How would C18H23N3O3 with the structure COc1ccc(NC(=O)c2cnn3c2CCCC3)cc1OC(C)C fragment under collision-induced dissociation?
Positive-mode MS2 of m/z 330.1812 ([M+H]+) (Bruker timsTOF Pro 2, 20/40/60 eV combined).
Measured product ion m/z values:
81.045:4 94.066:3 121.040:7 121.077:2 123.092:16 149.072:100 288.134:33 330.182:30
